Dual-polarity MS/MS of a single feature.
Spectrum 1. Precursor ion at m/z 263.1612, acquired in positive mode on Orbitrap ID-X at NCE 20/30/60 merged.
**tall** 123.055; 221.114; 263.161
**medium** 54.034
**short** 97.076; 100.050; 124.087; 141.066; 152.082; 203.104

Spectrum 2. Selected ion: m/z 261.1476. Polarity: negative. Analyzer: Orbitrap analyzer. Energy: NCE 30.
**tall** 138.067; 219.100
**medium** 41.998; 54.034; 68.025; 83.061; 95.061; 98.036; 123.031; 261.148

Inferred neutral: 262.1539 from 263.1612 as [M+H]+; 262.1549 from 261.1476 as [M-H]-
{"formula": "C12H18N6O", "fragments": "from the [M+H]+ precursor, 221.114 C9H13N6O+; 203.104 C9H11N6+; 123.055 C6H7N2O+", "smiles": "Cc1cc(C(=O)NCc2nncn2C(C)C)n(C)n1"}
